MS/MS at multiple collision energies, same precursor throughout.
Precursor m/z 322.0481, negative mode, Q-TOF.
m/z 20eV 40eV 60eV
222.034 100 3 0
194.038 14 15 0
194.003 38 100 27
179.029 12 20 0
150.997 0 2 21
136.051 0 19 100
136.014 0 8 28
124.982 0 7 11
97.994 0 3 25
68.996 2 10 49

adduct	[M-H]-
fragments	222.034 C9H8N3O2S-; 194.003 C7H4N3O2S-; 150.997 C6H3N2OS-; 68.996 CF3-
formula	C11H12F3N3O3S
smiles	O=C(Nc1nccs1)C1CCCN1C(=O)OCC(F)(F)F
